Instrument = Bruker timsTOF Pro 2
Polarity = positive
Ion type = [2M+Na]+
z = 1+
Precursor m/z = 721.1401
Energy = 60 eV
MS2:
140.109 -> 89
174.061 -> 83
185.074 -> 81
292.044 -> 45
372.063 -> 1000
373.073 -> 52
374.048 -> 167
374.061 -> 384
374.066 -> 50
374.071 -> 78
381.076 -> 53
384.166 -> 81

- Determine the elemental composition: C14H20ClNO5S
- Identify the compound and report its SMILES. COc1cc(S(=O)(=O)N2CC(C)OC(C)C2)c(OC)cc1Cl
